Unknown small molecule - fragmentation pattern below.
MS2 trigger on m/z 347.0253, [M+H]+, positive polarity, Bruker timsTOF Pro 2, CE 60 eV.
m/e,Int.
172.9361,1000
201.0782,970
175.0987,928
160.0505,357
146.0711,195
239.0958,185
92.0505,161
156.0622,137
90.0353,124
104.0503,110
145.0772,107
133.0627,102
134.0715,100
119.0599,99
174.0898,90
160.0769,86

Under [M+H]+, neutral M equals 347.0253 - 1.0073 = 346.0180 Da.
Elemental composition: C13H11BrN6O, +0.7 ppm, RDBE 11.
Product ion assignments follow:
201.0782 C10H9N4O+, loss of C3H3BrN2
175.0987 C9H11N4+, loss of C4HBrN2O
172.9361 C4H2BrN2O+, loss of C9H10N4
146.0711 C8H8N3+, loss of C5H4BrN3O
92.0505 C6H6N+, loss of C7H6BrN5O
Formula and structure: C13H11BrN6O; Cn1cnnc1-c1cccc(NC(=O)c2[nH]ncc2Br)c1
